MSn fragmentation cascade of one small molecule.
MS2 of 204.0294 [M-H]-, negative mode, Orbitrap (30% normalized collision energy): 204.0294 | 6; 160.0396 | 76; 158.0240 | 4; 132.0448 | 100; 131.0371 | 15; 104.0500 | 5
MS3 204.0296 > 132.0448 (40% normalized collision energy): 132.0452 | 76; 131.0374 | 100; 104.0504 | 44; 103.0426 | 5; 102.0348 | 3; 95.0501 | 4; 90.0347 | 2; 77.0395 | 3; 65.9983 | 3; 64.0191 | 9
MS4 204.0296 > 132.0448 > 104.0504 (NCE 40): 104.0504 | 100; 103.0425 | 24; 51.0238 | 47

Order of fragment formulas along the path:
C10H6NO4- -(C2O3)-> C8H6NO- -(CO)-> C7H6N-
Formula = C10H7NO4
Smiles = O=C(O)c1ccc(-c2ccco2)[nH]c1=O
